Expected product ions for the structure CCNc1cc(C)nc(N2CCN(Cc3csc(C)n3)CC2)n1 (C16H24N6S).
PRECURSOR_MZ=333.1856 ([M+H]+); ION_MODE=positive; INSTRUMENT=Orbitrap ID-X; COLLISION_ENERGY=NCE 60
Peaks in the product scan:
179.129 100 = C9H15N4+,
112.021 20 = C5H6NS+,
151.097 13 = C7H11N4+,
205.144 11 = C11H17N4+,
70.995 9,
153.113 5 = C7H13N4+,
177.113 4 = C9H13N4+,
66.034 4 = C4H4N+,
136.087 4 = C7H10N3+,
94.065 3,
108.055 3 = C5H6N3+,
164.105 3 = C8H12N4+,
83.060 3 = C4H7N2+
